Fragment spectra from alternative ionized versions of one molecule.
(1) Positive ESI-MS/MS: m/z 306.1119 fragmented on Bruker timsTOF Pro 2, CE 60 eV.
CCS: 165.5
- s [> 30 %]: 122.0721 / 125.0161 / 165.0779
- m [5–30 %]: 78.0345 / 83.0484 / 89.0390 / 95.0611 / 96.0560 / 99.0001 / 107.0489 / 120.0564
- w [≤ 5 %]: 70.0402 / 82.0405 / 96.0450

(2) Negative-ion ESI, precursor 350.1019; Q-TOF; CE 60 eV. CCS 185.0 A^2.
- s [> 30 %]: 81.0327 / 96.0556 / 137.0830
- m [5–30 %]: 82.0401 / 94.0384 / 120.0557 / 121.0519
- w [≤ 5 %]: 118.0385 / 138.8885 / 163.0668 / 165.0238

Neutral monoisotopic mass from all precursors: 305.1046 from 306.1119 as [M+H]+; 305.1037 from 350.1019 as [M+HCOO]-.
- Give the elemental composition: C14H16ClN5O
- Product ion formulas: from the [M+HCOO]- precursor, 137.0830 C6H9N4-, 120.0557 C6H6N3-, 96.0556 C4H6N3-, 82.0401 C3H4N3-, 81.0327 C5H5O-
- Putative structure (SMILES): O=C(NCc1cccc(Cl)c1)NC1CCc2ncnn2C1
